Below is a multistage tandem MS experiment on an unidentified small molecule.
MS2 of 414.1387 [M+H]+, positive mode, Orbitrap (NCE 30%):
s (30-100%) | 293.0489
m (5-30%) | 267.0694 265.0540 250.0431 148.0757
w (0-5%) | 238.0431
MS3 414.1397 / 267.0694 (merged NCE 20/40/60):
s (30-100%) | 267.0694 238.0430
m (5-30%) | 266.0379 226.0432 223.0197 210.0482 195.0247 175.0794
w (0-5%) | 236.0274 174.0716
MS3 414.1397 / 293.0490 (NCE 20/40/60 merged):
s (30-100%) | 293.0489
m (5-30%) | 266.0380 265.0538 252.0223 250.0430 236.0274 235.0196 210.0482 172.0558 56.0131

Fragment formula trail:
C22H22ClFN3O2+, minus C9H9NO gives C13H13ClFN2O+
C22H22ClFN3O2+, minus C8H11N gives C14H11ClFN2O2+
1. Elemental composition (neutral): C22H21ClFN3O2
2. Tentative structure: Cc1ccc(C)c(NC(=O)N2CCc3c(c(=O)c4ccc(Cl)c(F)c4n3C)C2)c1
